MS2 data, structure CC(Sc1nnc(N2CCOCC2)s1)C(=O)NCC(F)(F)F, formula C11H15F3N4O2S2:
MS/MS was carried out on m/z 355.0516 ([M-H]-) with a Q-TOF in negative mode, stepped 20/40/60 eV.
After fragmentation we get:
FAINT	68.9962 [CF3-] 154.9894 185.0501 211.0167 295.0337 [C11H11N4O2S2-] 315.0386 [C11H12FN4O2S2-]
MODERATE	89.9475 267.0540
INTENSE	123.0178 202.0116 [C6H8N3OS2-] 355.0521 [C11H14F3N4O2S2-]
CCS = 177.5
